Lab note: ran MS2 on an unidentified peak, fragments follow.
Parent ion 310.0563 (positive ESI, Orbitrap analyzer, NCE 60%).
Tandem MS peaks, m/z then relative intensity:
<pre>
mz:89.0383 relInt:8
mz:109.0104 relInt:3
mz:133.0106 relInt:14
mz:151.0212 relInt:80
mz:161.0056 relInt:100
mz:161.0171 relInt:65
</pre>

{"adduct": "[M+H]+", "formula": "C14H15NO3S2", "smiles": "CS(=O)(=O)C1CCN(C(=O)c2ccc3sccc3c2)C1"}
